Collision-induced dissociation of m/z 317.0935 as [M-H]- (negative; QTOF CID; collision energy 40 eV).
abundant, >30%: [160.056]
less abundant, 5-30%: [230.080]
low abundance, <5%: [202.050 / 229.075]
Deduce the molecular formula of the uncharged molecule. C16H15FN2O4. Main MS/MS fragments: 160.056 C10H7FN-. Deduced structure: Cc1nc2cc(F)ccc2cc1C(=O)N1CCOC(C(=O)O)C1.
